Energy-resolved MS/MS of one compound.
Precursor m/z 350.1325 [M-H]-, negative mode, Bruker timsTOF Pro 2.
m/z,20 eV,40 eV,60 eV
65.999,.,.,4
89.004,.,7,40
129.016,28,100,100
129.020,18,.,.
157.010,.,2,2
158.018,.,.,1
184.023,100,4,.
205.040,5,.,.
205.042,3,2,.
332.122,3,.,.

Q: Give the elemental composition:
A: C17H19F2N3O3
Q: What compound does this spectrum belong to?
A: N-cyclohexyl-2-{5-[(3,5-difluorophenoxy)methyl]-1,2,4-oxadiazol-3-yl}acetamide
Q: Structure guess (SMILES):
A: O=C(Cc1noc(COc2cc(F)cc(F)c2)n1)NC1CCCCC1
